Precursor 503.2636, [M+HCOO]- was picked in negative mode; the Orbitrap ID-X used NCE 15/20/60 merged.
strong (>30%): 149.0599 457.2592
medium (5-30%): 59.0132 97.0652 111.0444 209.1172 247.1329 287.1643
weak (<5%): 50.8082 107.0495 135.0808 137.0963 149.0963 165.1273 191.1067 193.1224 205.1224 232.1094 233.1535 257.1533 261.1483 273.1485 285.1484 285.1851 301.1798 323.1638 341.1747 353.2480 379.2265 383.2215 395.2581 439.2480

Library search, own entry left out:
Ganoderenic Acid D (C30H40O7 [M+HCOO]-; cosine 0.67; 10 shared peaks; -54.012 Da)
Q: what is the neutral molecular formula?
C27H38O6
What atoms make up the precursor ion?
C28H39O8-
What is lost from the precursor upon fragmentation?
CH2O2 (formic acid from the adduct) to 457.2592
Can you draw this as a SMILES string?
CC(CCC(=O)O)C1CC(=O)C2(C)C3=C(C(=O)CC12C)C1(C)CCC(=O)C(C)(C)C1CC3O
Identity:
lucidenic acid A
List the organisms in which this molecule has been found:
Ganoderma lucidum
